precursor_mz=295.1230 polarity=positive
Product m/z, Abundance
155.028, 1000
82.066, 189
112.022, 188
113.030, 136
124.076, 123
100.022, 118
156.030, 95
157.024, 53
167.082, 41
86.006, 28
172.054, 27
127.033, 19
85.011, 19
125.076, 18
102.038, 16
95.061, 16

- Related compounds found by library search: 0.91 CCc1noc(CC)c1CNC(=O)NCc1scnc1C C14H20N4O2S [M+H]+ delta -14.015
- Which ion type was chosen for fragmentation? [M+H]+
- What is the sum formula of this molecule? C13H18N4O2S
- Assign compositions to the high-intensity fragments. 155.028 C6H7N2OS+, 112.022 C5H6NS+, 82.066 C5H8N+
- Structural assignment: Cc1ncsc1CNC(=O)NC(C)c1c(C)noc1C
- MS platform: Bruker timsTOF Pro 2
- CE: 40 eV
- CCS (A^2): 162.3
